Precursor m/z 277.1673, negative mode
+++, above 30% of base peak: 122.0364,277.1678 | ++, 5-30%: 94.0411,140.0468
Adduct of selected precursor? [M-H]-
Molecular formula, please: C14H22N4O2
Library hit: 1-[(4aR,7aR)-2,2-dimethyl-octahydrocyclopenta[b][1,4]oxazin-4-yl]-3-(4H-1,2,4-triazol-3-yl)propan-1-one
Deduced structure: CC1(C)CN(C(=O)CCc2nnc[nH]2)C2CCCC2O1
Which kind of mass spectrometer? Bruker timsTOF Pro 2
Collision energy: 20 eV
CCS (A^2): 165.9
